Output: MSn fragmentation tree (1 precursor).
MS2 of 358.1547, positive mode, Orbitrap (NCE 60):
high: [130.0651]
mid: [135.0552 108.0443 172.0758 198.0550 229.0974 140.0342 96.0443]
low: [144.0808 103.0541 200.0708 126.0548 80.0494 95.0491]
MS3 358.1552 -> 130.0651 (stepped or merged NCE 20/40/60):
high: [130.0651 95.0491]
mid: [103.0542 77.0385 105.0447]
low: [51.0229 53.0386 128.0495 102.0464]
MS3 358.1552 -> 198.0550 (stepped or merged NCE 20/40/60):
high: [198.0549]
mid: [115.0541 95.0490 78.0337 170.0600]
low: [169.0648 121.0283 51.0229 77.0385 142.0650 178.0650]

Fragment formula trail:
C22H20N3O2+ -(C13H12N2O2)-> C9H8N+
C22H20N3O2+ -(C10H12N2)-> C12H8NO2+
adduct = [M+H]+
formula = C22H19N3O2
smiles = CN(Cc1cc2ccccc2[nH]1)C(=O)c1cnccc1Oc1ccccc1
